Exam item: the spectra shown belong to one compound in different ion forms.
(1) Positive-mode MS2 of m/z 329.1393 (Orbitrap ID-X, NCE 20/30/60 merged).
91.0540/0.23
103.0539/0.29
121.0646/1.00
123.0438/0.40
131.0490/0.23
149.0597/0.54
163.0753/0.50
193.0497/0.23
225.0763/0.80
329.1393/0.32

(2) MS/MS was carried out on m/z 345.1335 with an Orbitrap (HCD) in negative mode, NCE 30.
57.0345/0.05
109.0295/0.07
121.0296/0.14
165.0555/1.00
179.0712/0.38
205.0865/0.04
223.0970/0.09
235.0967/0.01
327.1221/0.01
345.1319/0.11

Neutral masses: 346.1426 from 329.1393 as [M+H-H2O]+; 346.1408 from 345.1335 as [M-H]-.
FORMULA	C19H22O6
FRAGMENTS	from the [M+H-H2O]+ precursor, 163.0753 C10H11O2+; 149.0597 C9H9O2+; 123.0438 C7H7O2+; 121.0646 C8H9O+; 103.0539 C8H7+
CLASS	Phenylpropanoids and polyketides > Diarylheptanoids > Linear diarylheptanoids
SMILES	O=C(CCc1ccc(O)c(O)c1)CCC(O)Cc1ccc(O)c(O)c1
